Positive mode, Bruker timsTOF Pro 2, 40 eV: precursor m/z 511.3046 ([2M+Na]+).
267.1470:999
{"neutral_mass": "244.1576", "formula": "C15H20N2O", "fragments": "267.1470 C15H20N2NaO+"}
